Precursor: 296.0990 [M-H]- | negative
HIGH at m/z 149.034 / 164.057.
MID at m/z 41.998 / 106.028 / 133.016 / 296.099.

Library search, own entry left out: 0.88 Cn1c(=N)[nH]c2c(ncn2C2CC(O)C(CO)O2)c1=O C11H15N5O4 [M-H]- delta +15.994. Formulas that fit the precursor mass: C13H22Cl2FNO (+0.1 ppm), C11H15N5O5 (-3.5 ppm), C10H21FN3O2PS (-4.5 ppm); 17 CHNOPSFCl formulas within 5 ppm. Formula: C11H15N5O5. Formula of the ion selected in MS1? C11H14N5O5-. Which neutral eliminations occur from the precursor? C5H8O4 (an anhydropentose) to 164.057. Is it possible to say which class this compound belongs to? Purine nucleosides. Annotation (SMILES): COc1nc(N)c2ncn(C3OC(CO)C(O)C3O)c2n1. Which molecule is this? Spongosine. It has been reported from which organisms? Vibrio harveyi. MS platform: Orbitrap ID-X, MSn scans merged into one pseudo-MS2. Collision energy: NCE 20/30/40/60 merged.
